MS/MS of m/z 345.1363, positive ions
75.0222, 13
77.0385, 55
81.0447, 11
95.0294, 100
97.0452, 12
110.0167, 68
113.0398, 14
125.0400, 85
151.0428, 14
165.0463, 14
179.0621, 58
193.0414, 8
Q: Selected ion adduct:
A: [M+H]+
Q: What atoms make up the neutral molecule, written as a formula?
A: C17H17FN4O3
Q: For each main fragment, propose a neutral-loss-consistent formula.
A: 179.0621 C9H8FN2O+; 165.0463 C8H6FN2O+; 125.0400 C7H6FO+; 113.0398 C6H6FO+; 97.0452 C6H6F+; 95.0294 C6H4F+; 77.0385 C6H5+; 75.0222 C6H3+
Q: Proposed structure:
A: COc1cc(-c2noc(C3OCCC3Cn3ccnc3)n2)ccc1F
Q: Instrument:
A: Bruker timsTOF Pro 2
Q: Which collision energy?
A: 60 eV
Q: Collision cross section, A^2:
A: 179.2
